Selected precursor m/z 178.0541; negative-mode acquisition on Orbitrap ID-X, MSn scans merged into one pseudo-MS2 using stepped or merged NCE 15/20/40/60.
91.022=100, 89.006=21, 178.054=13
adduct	[M-H]-
neutral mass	179.0616
formula	C6H13NO3S
fragments	91.022 C3H7OS-, 89.006 C3H5OS-
smiles	NC(CSCCCO)C(=O)O
name	Fudosteine
